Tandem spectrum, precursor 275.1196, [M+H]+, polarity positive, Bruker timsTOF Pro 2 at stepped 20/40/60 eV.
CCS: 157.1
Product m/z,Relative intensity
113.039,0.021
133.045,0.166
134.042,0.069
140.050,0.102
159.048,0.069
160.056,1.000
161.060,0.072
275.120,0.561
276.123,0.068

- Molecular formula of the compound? C15H15FN2O2
- Determine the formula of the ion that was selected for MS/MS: C15H16FN2O2+
- Annotation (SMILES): O=C(O)C1CCN(Cc2cc(F)cc3cccnc23)C1
